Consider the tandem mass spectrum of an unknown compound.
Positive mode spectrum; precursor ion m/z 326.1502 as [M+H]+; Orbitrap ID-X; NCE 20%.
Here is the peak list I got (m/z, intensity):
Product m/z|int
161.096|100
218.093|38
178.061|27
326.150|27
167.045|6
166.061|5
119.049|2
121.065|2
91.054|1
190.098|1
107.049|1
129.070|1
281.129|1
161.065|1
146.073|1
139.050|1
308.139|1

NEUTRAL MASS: 325.1426
FORMULA: C18H19N3O3
SMILES: COc1ccc(C2CCN(C(=O)c3ccc(C(N)=O)cn3)C2)cc1
